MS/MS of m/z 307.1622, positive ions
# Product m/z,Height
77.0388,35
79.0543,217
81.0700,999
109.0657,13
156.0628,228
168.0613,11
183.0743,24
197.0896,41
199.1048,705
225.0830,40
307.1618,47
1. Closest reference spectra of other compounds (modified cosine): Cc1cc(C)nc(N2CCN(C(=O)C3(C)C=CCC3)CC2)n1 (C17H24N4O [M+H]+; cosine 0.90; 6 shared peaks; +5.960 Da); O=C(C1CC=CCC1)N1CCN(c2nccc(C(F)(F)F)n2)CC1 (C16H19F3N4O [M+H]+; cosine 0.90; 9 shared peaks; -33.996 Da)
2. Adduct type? [M+H-NH3]+
3. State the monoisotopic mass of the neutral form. 323.1809
4. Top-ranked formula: C17H23F2N3O
5. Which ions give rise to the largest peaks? 199.1048 C10H13F2N2+; 197.0896 C10H11F2N2+; 156.0628 C8H8F2N+; 81.0700 C6H9+; 79.0543 C6H7+
6. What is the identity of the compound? 3-[4-(2,5-difluorophenyl)piperazine-1-carbonyl]cyclohexan-1-amine
7. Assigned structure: NC1CCCC(C(=O)N2CCN(c3cc(F)ccc3F)CC2)C1
8. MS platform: Bruker timsTOF Pro 2
9. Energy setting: 40 eV
10. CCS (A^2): 170.6
